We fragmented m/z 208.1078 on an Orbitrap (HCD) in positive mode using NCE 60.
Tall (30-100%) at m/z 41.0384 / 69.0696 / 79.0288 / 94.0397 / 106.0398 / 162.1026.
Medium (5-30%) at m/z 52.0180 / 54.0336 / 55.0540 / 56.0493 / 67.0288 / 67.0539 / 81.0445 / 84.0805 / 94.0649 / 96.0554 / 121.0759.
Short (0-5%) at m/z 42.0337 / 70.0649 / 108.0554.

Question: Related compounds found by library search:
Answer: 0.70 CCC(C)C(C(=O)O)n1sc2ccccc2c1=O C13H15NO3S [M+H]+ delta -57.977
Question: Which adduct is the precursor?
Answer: [M+H]+
Question: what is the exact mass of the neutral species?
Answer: 207.1008
Question: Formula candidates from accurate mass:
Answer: C10H13N3O2 (-1.2 ppm), C5H14ClN7 (+2.9 ppm)
Question: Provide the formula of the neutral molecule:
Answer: C10H13N3O2
Question: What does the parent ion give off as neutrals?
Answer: CH2O2 (formic acid (or H2O + CO)) to 162.1026
Question: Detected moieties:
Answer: carboxylic acid, piperidine, pyrimidine
Question: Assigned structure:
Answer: O=C(O)c1ccnc(N2CCCCC2)n1
